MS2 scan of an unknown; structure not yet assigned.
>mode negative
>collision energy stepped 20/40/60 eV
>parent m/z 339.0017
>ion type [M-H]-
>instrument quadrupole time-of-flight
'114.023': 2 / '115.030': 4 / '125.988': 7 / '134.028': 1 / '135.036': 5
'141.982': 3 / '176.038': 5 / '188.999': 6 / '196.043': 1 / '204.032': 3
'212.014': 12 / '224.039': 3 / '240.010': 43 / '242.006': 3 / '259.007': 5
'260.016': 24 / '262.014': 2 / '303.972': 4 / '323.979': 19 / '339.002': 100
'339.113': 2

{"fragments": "323.979 C13H6ClFN2O3S-, 303.972 C13H5ClN2O3S-, 135.036 C7H4FN2-, 125.988 C6H3ClO-, 115.030 C7H3N2-", "neutral_losses": "CH3 (a methyl radical) to 323.979", "formula": "C14H10ClFN2O3S", "rdbe": "10", "groups": "methoxy; aniline nitrogen; nitrile; sulfonamide; benzene ring; aryl fluoride; aryl chloride", "smiles": "O=S(=O)(Nc1ccc(C#N)cc1F)c1ccc(OC)c(Cl)c1"}
